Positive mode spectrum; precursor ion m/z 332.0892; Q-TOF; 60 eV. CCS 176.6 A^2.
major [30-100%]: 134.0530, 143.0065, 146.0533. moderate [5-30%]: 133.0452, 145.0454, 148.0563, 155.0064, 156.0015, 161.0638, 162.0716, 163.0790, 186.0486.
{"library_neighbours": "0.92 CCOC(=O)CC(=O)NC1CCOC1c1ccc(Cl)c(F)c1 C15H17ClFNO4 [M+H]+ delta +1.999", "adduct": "[M+H]+", "formula": "C15H19ClFNO2S", "smiles": "C1(c2ccc(Cl)c(F)c2)OCCC1NC(=O)CSC(C)C", "name": "rac-N-[(2R,3S)-2-(4-chloro-3-fluorophenyl)oxolan-3-yl]-2-(propan-2-ylsulfanyl)acetamide"}
